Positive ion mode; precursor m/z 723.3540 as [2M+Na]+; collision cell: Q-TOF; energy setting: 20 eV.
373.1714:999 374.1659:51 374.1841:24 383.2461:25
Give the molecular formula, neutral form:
C16H25F3N2O3
